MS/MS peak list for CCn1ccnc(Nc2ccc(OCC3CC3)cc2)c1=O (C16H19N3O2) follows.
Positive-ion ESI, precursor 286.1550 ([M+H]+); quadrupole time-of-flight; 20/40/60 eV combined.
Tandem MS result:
**+++, > 30 %** 232.1087 [C12H14N3O2+], 286.1557 [C16H20N3O2+]
**++, 5–30 %** 109.0526 [C6H7NO+], 174.0668 [C9H8N3O+], 186.0668 [C10H8N3O+], 204.0774 [C10H10N3O2+]
**+, ≤ 5 %** 82.0407 [C3H4N3+], 159.0561, 176.0822 [C9H10N3O+], 202.0618 [C10H8N3O2+], 202.0981 [C11H12N3O+], 258.1247 [C14H16N3O2+]
Collision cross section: 176.1
